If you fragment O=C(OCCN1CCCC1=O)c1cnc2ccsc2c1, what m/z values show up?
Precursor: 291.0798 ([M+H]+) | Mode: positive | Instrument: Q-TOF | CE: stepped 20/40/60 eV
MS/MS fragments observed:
112.0761 / 100
180.0121 / 50
134.0064 / 18
162.0014 / 14
136.0220 / 9
291.0800 / 6
69.0336 / 5
84.0809 / 5
182.0097 / 3
